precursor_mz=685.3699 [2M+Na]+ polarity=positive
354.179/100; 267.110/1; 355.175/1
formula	C18H25N3O3
smiles	C1CN(C(=O)C2CCCCN2C(=O)c2ccc(C)c(C)n2)CCO1
instrument	Bruker timsTOF Pro 2
collision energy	60 eV
ccs	251.1
